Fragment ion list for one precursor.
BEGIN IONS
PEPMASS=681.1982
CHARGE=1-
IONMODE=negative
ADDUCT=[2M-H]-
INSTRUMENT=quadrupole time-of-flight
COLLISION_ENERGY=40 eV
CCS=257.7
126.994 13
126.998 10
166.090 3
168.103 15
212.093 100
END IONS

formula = C16H20ClNO5
smiles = O=C(O)CN(C(=O)CCOc1ccc(Cl)cc1)C1CCOCC1
